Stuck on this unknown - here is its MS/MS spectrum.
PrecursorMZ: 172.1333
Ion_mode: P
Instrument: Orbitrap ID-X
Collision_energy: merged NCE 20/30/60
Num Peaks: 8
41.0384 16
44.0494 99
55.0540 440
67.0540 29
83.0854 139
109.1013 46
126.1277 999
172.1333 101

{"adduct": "[M+H]+", "fragments": "126.1277 C8H16N+, 109.1013 C8H13+, 83.0854 C6H11+, 55.0540 C4H7+, 44.0494 C2H6N+", "neutral_losses": "CH2O2 (formic acid (or H2O + CO)) to 126.1277", "formula": "C9H17NO2", "class": "Organic acids and derivatives > Carboxylic acids and derivatives", "groups": "carboxylic acid; primary amine", "smiles": "NC(CC1CCCCC1)C(=O)O"}
